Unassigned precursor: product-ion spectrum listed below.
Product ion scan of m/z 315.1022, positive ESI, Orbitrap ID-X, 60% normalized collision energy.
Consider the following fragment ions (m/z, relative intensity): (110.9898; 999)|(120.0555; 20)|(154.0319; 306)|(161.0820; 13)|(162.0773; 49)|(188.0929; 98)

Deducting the [M+H]+ adduct from the precursor gives 315.1022 - 1.0073 = 314.0949 Da.
Against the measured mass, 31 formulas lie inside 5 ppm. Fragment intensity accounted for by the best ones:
C14H14N6OS -0.2 ppm, 100%
C16H17F3OS -0.9 ppm, 67%
C11H15FN6O2S -3.8 ppm, 100%
C13H18N2O5S +4.1 ppm, 88%
Result: C14H14N6OS (-0.2 ppm, RDBE 11). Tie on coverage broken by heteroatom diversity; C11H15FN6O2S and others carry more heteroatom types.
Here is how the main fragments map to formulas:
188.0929 C9H10N5+, loss of C5H5NOS
162.0773 C7H8N5+, loss of C7H7NOS
154.0319 C7H8NOS+, loss of C7H7N5
110.9898 C5H3OS+, loss of C9H12N6
Product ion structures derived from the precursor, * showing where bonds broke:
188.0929 *CCNc1ccc(-n2cccn2)nn1
162.0773 *Nc1ccc(-n2cccn2)nn1
154.0319 *CCNC(=O)c1cccs1
110.9898 *C(=O)c1cccs1
The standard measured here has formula C14H14N6OS and structure O=C(NCCNc1ccc(-n2cccn2)nn1)c1cccs1.
